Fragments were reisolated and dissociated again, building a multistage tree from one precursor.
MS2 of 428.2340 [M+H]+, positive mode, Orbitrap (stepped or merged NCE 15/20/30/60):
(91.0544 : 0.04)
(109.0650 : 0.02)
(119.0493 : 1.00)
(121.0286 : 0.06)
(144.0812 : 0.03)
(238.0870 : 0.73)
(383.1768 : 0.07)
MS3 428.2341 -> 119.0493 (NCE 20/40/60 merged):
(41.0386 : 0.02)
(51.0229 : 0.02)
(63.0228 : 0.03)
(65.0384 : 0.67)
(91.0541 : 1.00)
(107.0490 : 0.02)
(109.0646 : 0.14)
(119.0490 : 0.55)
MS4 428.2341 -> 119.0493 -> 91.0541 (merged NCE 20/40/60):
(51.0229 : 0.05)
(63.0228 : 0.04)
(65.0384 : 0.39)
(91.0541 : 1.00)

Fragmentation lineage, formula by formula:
C27H30N3O2+ -(C19H23N3O)-> C8H7O+ -(CO)-> C7H7+
Elemental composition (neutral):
C27H29N3O2
Ontology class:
Anilides
Suggested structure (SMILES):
Cc1ccccc1C(=O)Nc1ccc(C(=O)N2CCCC(N(C)C)c3ccccc32)cc1
Proposed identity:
Mozavaptan
